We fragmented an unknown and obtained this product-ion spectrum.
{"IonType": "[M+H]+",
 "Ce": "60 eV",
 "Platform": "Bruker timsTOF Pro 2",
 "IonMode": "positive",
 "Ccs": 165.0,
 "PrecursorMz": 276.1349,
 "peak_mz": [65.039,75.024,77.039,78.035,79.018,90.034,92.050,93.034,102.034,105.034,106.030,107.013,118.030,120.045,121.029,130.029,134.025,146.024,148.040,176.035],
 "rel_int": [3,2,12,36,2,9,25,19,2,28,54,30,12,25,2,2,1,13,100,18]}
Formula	C14H17N3O3
Name	8-(3-methylpiperazine-1-carbonyl)-3,4-dihydro-2H-1,4-benzoxazin-3-one
Smiles	N1CCN(C(=O)c2cccc3c2OCC(=O)N3)CC1C
